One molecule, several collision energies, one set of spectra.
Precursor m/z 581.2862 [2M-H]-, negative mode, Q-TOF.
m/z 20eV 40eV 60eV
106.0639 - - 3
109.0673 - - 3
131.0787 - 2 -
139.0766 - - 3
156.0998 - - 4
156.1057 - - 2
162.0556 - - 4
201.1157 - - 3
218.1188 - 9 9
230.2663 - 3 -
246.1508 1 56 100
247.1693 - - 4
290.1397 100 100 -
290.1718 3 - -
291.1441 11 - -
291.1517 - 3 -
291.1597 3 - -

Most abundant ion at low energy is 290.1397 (C16H20NO4-); at high energy it is 246.1508 (C15H20NO2-).
Formula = C16H21NO4
Smiles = Cc1ccc(NC(=O)C2OCCC2C(C)C)cc1C(=O)O
Name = rac-2-methyl-5-[(2R,3R)-3-(propan-2-yl)oxolane-2-amido]benzoic acid
